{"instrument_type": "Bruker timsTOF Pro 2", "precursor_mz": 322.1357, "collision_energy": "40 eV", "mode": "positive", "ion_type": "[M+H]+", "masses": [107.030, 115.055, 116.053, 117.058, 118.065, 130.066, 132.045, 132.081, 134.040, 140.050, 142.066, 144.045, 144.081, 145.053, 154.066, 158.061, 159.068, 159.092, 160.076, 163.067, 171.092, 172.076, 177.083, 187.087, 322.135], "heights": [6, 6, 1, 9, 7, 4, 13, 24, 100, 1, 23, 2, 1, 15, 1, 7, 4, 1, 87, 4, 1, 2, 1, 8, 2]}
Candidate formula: C19H16FN3O
SMILES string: N#Cc1ccc(CN2CCC3(C2)C(=O)Nc2ccccc23)c(F)c1
What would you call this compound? 3-fluoro-4-({2-oxo-1,2-dihydrospiro[indole-3,3'-pyrrolidin]-1'-yl}methyl)benzonitrile
